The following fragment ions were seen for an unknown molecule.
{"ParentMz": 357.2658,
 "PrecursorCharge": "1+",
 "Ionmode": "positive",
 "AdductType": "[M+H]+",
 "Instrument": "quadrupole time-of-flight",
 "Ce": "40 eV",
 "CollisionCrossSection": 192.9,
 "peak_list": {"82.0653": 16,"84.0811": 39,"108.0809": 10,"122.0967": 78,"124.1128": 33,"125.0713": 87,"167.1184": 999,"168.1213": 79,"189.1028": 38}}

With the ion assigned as [M+H]+, the free molecule has mass 357.2658 - 1.0073 = 356.2585.
Exam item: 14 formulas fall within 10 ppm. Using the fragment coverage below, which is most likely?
C18H33FN4O2 -0.6 ppm, 92%
C19H37N2O2P -2.1 ppm, 92%
C21H32N4O +2.6 ppm, 94%
Selected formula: C21H32N4O (error +2.6 ppm, RDBE 8).
Here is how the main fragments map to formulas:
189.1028 C11H13N2O+, loss of C10H20N2
167.1184 C9H15N2O+, loss of C12H18N2
125.0713 C6H9N2O+, loss of C15H24N2
122.0967 C8H12N+, loss of C13H21N3O
84.0811 C5H10N+, loss of C16H23N3O; tetrahydropyridinium (piperidine type)
Confirmed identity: N-[(1-cyclopropylpyrrolidin-3-yl)methyl]-4-[methyl(phenyl)amino]piperidine-1-carboxamide, C21H32N4O, CN(c1ccccc1)C1CCN(C(=O)NCC2CCN(C3CC3)C2)CC1
